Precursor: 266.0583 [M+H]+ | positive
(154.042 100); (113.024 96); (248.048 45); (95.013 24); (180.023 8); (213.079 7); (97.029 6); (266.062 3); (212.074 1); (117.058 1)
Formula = C13H12ClNO3
Smiles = C(=O)(O)C1(C(=O)N2CCc3ccc(Cl)cc32)CC1
Instrument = Bruker timsTOF Pro 2
Collision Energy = 20 eV
Ccs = 155.6
